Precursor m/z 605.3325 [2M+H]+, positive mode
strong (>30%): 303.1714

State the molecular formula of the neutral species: C17H22N2O3. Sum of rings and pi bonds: 8. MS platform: Bruker timsTOF Pro 2. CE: 20 eV. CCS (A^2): 232.9.
